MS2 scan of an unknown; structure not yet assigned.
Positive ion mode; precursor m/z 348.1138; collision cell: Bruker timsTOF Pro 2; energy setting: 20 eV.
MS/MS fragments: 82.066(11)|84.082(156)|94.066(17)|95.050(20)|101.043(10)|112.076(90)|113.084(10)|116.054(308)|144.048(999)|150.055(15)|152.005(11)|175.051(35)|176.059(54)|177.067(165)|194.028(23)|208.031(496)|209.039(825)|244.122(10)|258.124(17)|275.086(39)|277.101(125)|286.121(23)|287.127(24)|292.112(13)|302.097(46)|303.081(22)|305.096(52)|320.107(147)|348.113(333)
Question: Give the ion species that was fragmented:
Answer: [M+H]+
Question: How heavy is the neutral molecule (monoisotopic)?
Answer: 347.1052
Question: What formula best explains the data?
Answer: C15H17N5O3S
Question: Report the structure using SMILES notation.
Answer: O=C1NCCCCC1Sc1nnnn1-c1ccc2c(c1)OCCO2
Question: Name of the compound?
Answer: 3-{[1-(2,3-dihydro-1,4-benzodioxin-6-yl)-1H-1,2,3,4-tetrazol-5-yl]sulfanyl}azepan-2-one
